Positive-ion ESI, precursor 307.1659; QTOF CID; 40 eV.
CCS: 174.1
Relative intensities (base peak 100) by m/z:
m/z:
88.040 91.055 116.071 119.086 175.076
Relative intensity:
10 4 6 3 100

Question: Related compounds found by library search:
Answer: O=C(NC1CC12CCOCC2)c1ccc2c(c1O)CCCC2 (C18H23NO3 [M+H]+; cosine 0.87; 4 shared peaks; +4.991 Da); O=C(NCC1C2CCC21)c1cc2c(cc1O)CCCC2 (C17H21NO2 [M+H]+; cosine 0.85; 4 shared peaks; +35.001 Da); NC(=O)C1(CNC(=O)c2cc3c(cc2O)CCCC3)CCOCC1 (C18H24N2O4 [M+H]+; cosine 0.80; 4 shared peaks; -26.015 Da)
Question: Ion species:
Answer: [M+H]+
Question: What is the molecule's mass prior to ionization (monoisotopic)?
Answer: 306.1580
Question: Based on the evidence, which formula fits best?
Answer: C16H22N2O4
Question: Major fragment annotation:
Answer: 175.076 C11H11O2+, 116.071 C5H10NO2+, 91.055 C7H7+, 88.040 C3H6NO2+
Question: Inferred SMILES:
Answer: CCOC(=O)NCCNC(=O)c1cc2c(cc1O)CCCC2
